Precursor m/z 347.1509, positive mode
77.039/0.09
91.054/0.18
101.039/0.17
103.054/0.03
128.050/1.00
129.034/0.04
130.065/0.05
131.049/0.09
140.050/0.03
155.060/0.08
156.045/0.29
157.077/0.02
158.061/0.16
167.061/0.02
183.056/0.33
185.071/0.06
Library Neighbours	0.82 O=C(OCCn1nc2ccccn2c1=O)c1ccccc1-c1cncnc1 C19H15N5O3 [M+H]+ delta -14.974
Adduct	[M+H]+
Formula	C20H18N4O2
Fragments	183.056 C11H7N2O+, 128.050 C9H6N+, 91.054 C7H7+
Diagnostic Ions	91.054 = benzyl/tropylium; 77.039 = phenyl
Groups	amide, benzene ring, pyrimidine
Smiles	O=C(CNC(=O)c1ccccc1-c1cncnc1)NCc1ccccc1
Instrument	Bruker timsTOF Pro 2
Collision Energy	60 eV
Ccs	171.6
